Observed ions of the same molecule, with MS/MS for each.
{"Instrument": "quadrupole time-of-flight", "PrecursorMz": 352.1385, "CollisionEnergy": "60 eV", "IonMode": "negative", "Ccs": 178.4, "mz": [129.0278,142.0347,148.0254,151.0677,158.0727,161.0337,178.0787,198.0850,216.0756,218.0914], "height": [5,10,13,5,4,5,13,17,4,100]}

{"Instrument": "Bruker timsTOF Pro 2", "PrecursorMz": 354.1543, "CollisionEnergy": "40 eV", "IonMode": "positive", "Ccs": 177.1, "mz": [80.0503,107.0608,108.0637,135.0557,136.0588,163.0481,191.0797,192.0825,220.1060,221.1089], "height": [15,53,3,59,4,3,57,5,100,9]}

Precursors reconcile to 353.1458 from 352.1385 as [M-H]-; 353.1470 from 354.1543 as [M+H]+.
Formula: C16H18F3N5O
Fragments: from the [M+H]+ precursor, 220.1060 C9H13F3N3+; 191.0797 C8H10F3N2+; 135.0557 C7H7N2O+; 107.0608 C6H7N2+
Name: 1-(3-cyclopropyl-1H-pyrazole-4-carbonyl)-3-[5-(trifluoromethyl)-1H-imidazol-2-yl]piperidine
Smiles: O=C(c1c[nH]nc1C1CC1)N1CCCC(c2ncc(C(F)(F)F)[nH]2)C1
